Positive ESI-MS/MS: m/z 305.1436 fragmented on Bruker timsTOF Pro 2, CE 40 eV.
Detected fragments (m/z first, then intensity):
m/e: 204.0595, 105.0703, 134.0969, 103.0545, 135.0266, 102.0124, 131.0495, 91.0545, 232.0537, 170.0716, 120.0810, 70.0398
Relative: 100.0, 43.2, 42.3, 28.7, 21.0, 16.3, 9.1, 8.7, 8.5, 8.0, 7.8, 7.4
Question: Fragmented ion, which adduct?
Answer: [M+H]+
Question: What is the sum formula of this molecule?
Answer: C15H20N4OS
Question: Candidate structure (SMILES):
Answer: CNC(=O)C(Cc1ccccc1)Sc1nncn1C(C)C
Question: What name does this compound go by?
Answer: N-methyl-3-phenyl-2-{[4-(propan-2-yl)-4H-1,2,4-triazol-3-yl]sulfanyl}propanamide
